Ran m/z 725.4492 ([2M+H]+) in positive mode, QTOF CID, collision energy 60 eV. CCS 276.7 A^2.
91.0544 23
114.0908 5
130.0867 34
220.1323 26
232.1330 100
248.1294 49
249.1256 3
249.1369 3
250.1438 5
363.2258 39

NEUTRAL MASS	362.2206
FORMULA	C20H30N2O4
FRAGMENTS	363.2258 C20H31N2O4+, 248.1294 C14H18NO3+, 232.1330 C14H18NO2+
SMILES	CCC(C)N(CC(=O)O)C(=O)c1ccc(CN2CC(C)OC(C)C2)cc1
